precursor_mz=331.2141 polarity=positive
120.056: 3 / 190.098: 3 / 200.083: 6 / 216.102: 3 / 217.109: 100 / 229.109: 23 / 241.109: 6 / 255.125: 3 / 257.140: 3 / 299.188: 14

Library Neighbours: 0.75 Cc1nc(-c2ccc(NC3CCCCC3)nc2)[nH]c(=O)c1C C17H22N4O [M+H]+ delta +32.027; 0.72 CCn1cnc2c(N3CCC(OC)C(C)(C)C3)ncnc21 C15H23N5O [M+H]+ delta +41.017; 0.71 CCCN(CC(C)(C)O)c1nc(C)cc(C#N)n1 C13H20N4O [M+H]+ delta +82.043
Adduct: [M+H]+
Neutral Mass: 330.2056
Formula: C18H26N4O2
Fragments: 299.188 C17H23N4O+; 255.125 C14H15N4O+; 241.109 C13H13N4O+; 229.109 C12H13N4O+; 217.109 C11H13N4O+; 200.083 C11H10N3O+
Neutral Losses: CH4O (methanol) to 299.188
Smiles: CCC(CC)(CNc1ccc(-c2nc(C)c(C)c(=O)[nH]2)cn1)OC
Instrument: Bruker timsTOF Pro 2
Collision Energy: 40 eV
Ccs: 185.7
